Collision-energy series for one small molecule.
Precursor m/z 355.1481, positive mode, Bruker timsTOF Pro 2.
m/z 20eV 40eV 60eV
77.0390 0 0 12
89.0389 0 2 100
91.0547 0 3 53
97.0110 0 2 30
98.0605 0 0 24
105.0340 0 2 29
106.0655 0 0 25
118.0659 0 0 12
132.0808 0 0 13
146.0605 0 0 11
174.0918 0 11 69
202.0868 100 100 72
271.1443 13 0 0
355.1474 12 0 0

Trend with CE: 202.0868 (C12H12NO2+) dominant early, 89.0389 (C7H5+) dominant late.
{"adduct": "[M+H]+", "fragments": "271.1443 C16H19N2O2+, 202.0868 C12H12NO2+, 174.0918 C11H12NO+, 146.0605 C9H8NO+, 132.0808 C9H10N+, 118.0659 C8H8N+, 106.0655 C7H8N+, 105.0340 C7H5O+", "formula": "C20H22N2O2S", "smiles": "s1cccc1C1CCCN1C(=O)c1ccc(CN2CCCC2=O)cc1"}
